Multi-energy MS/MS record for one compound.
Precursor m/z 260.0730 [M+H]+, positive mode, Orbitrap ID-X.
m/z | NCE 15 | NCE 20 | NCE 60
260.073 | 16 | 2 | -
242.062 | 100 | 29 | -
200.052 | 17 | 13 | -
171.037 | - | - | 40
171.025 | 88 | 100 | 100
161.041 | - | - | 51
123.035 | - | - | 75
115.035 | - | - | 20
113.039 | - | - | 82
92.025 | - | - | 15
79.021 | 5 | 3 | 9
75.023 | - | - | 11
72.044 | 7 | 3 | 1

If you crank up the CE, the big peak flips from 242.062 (C11H10F2NO3+) to 171.025 (C8H5F2O2+).
- Suggest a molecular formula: C11H11F2NO4
- Tentative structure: O=C(O)CCNC(=O)c1cccc(OC(F)F)c1
